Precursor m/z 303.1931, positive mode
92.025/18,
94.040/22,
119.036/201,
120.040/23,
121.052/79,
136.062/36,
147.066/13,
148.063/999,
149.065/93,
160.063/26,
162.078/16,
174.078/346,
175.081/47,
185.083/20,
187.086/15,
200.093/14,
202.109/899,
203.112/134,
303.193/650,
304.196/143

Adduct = [M+H]+
Formula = C15H22N6O
Precursor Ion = C15H23N6O+
Fragments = 202.109 C10H12N5+; 174.078 C8H8N5+; 148.063 C6H6N5+
Diagnostic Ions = 136.062 = protonated adenine
Smiles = c12[nH]cnc1ncnc2N1CCC(NC2CCOCC2)CC1
Instrument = Bruker timsTOF Pro 2
Collision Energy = 20/40/60 eV combined
Ccs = 173.9
